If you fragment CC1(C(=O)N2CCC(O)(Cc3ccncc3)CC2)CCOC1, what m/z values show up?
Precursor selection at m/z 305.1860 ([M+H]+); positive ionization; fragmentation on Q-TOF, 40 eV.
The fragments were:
**abundant** 94.0656
**less abundant** 85.0656 93.0580 158.0973
Collision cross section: 176.5
